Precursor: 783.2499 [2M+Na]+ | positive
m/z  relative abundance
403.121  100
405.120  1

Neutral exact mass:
380.1307
Determine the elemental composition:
C20H20N4O2S
Instrument:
Bruker timsTOF Pro 2
Collision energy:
40 eV
CCS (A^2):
270.4
